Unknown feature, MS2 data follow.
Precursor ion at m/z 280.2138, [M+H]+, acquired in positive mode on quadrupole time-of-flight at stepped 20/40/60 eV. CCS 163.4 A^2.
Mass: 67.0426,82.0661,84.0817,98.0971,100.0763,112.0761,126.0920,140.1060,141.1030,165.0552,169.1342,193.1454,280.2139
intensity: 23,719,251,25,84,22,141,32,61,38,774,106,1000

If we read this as [M+H]+, the neutral should be 280.2138 - 1.0073 = 279.2065 Da.
My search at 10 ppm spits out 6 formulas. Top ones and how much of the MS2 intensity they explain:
C11H26FN5O2 -1.9 ppm, 20%
C14H25N5O +2.2 ppm, 98%
C12H30N3O2P -3.7 ppm, 21%
C13H29NO5 +7.0 ppm, 5%
C11H29N5OS -9.9 ppm, 16%
In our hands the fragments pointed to C14H25N5O: +2.2 ppm, RDBE 5.
Fragment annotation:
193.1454 C10H17N4+, loss of morpholine (C4H9NO)
169.1342 C9H17N2O+, loss of C5H9N3
141.1030 C7H13N2O+, loss of C7H13N3
140.1060 C8H14NO+, loss of C6H12N4
126.0920 C7H12NO+, loss of C7H14N4
100.0763 C5H10NO+, loss of C9H16N4; methylene-morpholinium
84.0817 C5H10N+, loss of C9H16N4O
82.0661 C5H8N+, loss of C9H18N4O
Cleaved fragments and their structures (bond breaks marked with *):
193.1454 *C1CCN(Cc2ncnn2CCC)C1
169.1342 *CN1CCC(N2CCOCC2)C1
140.1060 *CCC(C*)N1CCOCC1
100.0763 *C(*)N1CCOCC1
Our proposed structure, CCCn1ncnc1CN1CCC(N2CCOCC2)C1, matches the formula C14H25N5O.
A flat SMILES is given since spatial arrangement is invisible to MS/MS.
